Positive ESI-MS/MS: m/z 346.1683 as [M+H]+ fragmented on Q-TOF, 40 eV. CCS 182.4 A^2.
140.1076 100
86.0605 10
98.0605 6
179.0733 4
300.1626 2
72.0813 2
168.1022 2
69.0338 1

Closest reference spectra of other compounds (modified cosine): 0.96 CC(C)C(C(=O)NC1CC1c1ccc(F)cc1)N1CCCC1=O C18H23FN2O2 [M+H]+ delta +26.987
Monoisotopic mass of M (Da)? 345.1601
Molecular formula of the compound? C17H20FN5O2
Peak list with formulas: 140.1076 C8H14NO+; 98.0605 C5H8NO+; 86.0605 C4H8NO+
Which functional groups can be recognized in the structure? amide, lactam, benzene ring, aryl fluoride
Annotation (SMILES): c1cccc(-c2n[nH]c(NC(=O)C(C(C)C)N3CCCC3=O)n2)c1F
